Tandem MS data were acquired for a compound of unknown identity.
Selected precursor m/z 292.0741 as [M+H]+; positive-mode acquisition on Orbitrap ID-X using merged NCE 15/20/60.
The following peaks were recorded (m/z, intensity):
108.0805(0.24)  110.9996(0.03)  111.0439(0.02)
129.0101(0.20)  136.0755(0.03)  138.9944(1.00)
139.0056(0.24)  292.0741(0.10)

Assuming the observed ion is [M+H]+, M is 292.0741 - 1.0073 = 291.0668 Da.
Of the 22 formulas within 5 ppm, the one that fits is C15H14ClNO3 (+2.1 ppm, RDBE 9).
The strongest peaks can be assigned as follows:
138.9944 C7H4ClO+, loss of C8H11NO2
136.0755 C8H10NO+, loss of C7H5ClO2
108.0805 C7H10N+, loss of C8H5ClO3
These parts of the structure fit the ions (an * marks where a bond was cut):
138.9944 *C(=O)c1ccc(Cl)cc1
108.0805 *Cc1cc(C)c(*)n1C
To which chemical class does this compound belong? Carbonyl compounds
Best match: zomepirac (C15H14ClNO3), SMILES Cc1cc(CC(=O)O)n(C)c1C(=O)c1ccc(Cl)cc1
Other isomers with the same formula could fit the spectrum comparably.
